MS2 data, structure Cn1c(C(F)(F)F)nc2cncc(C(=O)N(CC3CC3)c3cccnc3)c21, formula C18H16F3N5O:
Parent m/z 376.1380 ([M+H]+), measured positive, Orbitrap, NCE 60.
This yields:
**>30%** 55.054 [C4H7+], 121.040 [C6H5N2O+], 132.056 [C7H6N3+], 202.059 [C8H7F3N3+]
**5-30%** 95.060 [C5H7N2+], 96.044 [C5H6NO+], 107.060 [C6H7N2+], 151.050, 175.087 [C10H11N2O+], 182.053 [C8H6F2N3+], 200.043 [C8H5F3N3+], 201.051, 218.054, 228.038 [C9H5F3N3O+], 322.091 [C14H11F3N5O+]
**<5%** 105.045 [C6H5N2+], 119.061 [C7H7N2+], 131.048 [C7H5N3+], 134.048, 147.056 [C8H7N2O+]
